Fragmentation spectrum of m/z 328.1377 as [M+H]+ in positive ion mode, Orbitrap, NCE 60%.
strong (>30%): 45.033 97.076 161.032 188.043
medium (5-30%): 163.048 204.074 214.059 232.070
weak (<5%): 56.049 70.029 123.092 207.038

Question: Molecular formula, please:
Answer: C14H16F3N5O
Question: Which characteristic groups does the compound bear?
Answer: amide, pyrazole, pyrimidine, trifluoromethyl
Question: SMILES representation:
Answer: Cc1cc(C)n(CCNC(=O)c2cc(C(F)(F)F)nc(C)n2)n1
